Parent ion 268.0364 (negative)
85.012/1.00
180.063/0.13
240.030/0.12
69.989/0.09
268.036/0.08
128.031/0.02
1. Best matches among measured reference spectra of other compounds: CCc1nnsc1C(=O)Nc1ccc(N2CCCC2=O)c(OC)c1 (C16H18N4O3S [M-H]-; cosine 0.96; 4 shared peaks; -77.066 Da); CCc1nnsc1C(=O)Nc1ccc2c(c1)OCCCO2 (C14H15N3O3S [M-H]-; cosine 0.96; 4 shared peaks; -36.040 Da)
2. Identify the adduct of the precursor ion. [M-H]-
3. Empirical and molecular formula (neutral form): C11H9F2N3OS
4. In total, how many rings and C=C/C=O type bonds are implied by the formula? 8
5. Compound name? N-(3,4-difluorophenyl)-4-ethyl-1,2,3-thiadiazole-5-carboxamide
6. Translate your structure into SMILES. CCc1nnsc1C(=O)Nc1ccc(F)c(F)c1
7. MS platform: Bruker timsTOF Pro 2
8. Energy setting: 20 eV
9. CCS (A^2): 153.0
